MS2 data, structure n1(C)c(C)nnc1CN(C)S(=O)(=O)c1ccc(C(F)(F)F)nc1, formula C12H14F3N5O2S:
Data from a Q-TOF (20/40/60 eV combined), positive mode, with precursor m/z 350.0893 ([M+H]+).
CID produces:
MINOR (0-5%): m/z 307.0468
INTERMEDIATE (5-30%): m/z 98.0716, 125.0827, 139.0983, 146.0217
DOMINANT (30-100%): m/z 110.0716, 111.0792, 350.0899
